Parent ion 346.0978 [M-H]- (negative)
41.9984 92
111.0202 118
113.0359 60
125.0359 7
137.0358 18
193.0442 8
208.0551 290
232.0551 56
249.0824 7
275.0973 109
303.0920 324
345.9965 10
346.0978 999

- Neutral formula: C15H17N5O3S
- What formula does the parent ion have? C15H16N5O3S-
- What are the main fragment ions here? 303.0920 C14H15N4O2S-; 208.0551 C9H10N3OS-; 111.0202 C4H3N2O2-
- Write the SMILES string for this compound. Cc1sc2nc(CN3CCN4C(=O)NC(=O)C4C3)[nH]c(=O)c2c1C
- Instrument: Orbitrap ID-X
- Collision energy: NCE 20%
